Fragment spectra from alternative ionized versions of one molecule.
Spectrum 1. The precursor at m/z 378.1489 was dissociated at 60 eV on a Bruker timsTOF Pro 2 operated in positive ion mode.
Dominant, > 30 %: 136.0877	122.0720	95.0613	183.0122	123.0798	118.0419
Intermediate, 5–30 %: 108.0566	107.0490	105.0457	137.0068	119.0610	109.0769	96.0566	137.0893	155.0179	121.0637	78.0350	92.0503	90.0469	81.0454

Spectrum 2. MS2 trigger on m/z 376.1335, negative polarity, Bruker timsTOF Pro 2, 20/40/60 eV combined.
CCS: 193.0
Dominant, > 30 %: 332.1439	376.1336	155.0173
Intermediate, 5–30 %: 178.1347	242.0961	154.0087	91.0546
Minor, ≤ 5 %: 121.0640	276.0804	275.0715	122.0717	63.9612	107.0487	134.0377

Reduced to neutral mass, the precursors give 377.1416 from 378.1489 as [M+H]+; 377.1408 from 376.1335 as [M-H]-.
1. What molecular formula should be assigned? C18H23N3O4S
2. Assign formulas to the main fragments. from the [M+H]+ precursor, 183.0122 C8H7O3S+, 136.0877 C7H10N3+, 122.0720 C6H8N3+, 107.0490 C7H7O+, 105.0457 C6H5N2+
3. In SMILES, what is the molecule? Cc1ccc(S(=O)(=O)Nc2cnn(CC(C)C)c2C2CC2)cc1C(=O)O
